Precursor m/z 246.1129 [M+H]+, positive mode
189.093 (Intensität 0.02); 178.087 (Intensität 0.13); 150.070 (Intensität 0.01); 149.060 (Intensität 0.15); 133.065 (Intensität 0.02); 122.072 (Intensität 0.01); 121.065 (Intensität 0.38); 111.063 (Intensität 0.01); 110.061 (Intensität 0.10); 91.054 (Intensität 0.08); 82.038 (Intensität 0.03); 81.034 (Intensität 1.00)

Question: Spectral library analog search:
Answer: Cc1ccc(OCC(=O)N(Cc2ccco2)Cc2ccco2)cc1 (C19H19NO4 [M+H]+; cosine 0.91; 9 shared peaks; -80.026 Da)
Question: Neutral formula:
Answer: C14H15NO3
Question: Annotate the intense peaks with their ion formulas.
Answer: 149.060 C9H9O2+, 121.065 C8H9O+, 81.034 C5H5O+
Question: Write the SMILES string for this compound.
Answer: Cc1cccc(OCC(=O)NCc2ccco2)c1
Question: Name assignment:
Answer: N-[(furan-2-yl)methyl]-2-(3-methylphenoxy)acetamide
Question: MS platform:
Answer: Bruker timsTOF Pro 2
Question: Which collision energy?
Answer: 20 eV
Question: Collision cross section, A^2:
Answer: 233.0
